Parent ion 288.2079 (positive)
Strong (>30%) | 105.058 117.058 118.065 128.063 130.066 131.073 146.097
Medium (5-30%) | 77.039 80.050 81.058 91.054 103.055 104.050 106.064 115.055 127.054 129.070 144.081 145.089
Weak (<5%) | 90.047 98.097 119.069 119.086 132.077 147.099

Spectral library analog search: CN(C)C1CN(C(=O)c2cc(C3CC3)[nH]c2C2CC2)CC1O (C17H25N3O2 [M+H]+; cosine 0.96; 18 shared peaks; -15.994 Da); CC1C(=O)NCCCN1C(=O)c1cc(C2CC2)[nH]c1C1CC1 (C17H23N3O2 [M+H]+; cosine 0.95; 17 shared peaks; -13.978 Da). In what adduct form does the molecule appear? [M+H]+. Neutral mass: 287.1998. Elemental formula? C17H25N3O. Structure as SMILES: CN1CCC(CNC(=O)c2cc(C3CC3)[nH]c2C2CC2)C1. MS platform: Bruker timsTOF Pro 2. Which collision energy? 60 eV. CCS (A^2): 174.3.
